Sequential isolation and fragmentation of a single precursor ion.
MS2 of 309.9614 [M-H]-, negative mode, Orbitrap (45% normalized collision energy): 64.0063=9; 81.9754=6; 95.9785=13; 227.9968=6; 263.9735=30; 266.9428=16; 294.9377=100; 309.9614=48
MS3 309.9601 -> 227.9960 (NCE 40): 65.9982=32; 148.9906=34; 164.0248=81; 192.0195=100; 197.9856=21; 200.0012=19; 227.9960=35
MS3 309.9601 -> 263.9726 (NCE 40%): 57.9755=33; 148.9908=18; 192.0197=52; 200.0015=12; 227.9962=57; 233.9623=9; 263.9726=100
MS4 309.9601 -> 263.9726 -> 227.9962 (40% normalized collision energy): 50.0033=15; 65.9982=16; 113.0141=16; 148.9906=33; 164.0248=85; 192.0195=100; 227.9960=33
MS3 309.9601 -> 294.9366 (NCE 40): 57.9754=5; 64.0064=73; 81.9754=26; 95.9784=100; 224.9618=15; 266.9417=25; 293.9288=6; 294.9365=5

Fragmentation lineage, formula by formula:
C12H6Cl2N3OS- -(CH3ClS)-> C11H3ClN3O-
C12H6Cl2N3OS- -(CH2S)-> C11H4Cl2N3O- -(ClH)-> C11H3ClN3O-
C12H6Cl2N3OS- -(CH3)-> C11H3Cl2N3OS-
{"formula": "C12H7Cl2N3OS", "smiles": "CSc1nc(-c2ccc(Cl)cc2Cl)[nH]c(=O)c1C#N", "name": "2-(2,4-dichlorophenyl)-4-hydroxy-6-(methylsulfanyl)-5-pyrimidinecarbonitrile"}
